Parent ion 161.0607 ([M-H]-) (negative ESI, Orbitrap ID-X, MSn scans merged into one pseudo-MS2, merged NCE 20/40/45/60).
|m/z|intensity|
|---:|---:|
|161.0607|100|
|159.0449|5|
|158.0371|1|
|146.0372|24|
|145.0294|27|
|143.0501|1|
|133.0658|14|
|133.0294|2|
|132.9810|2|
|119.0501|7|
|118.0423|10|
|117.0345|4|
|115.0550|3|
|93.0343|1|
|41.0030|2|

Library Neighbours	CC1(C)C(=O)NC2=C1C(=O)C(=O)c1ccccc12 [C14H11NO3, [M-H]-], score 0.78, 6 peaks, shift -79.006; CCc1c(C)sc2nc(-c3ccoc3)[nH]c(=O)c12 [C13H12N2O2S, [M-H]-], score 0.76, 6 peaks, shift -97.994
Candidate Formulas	C10H10O2 (-0.6 ppm), C5H11ClN4 (+4.6 ppm)
Formula	C10H10O2
Neutral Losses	CO (carbon monoxide) to 133.0658
Class	Benzenoids / Tetralins
Groups	ketone, phenol, benzene ring
Smiles	O=C1CCCc2c(O)cccc21
Name	5-Hydroxy-1-tetralone
